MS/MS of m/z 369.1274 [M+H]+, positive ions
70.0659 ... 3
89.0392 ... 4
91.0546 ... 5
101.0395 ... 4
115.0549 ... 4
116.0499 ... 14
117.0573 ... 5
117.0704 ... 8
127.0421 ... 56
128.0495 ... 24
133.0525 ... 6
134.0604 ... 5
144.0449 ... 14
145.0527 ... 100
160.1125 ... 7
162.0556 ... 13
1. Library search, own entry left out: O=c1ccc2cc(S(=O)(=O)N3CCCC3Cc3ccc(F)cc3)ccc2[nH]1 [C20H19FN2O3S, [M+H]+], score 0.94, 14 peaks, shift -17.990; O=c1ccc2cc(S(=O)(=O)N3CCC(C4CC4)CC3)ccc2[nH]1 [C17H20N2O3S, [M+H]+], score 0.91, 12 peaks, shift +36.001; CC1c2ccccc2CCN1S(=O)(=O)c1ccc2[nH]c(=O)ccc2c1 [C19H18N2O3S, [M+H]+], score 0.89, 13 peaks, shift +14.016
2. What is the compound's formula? C20H20N2O3S
3. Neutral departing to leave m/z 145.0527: C11H14NO2S
4. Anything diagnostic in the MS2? 91.0546 = benzyl/tropylium; 70.0659 = pyrrolinium (proline/pyrrolidine immonium)
5. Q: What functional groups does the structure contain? sulfonamide; benzene ring; pyridine; pyrrolidine
6. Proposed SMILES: O=c1ccc2cc(S(=O)(=O)N3CCCC3Cc3ccccc3)ccc2[nH]1
7. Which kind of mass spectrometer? Bruker timsTOF Pro 2
8. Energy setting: 60 eV
9. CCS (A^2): 185.0
